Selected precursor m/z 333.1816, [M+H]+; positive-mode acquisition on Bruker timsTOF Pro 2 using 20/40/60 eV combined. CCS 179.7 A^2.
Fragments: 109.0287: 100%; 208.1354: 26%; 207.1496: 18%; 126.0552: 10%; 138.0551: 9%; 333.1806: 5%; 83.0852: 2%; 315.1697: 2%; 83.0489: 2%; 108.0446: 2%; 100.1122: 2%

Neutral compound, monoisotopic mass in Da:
332.1736
Calculated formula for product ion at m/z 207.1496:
C12H19N2O+
Which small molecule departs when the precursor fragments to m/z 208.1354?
C6H7NO2
What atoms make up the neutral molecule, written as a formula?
C18H24N2O4
Calc. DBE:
8
Structural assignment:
Cc1occc1C(=O)NCC(C)(NC(=O)c1ccoc1C)C(C)C
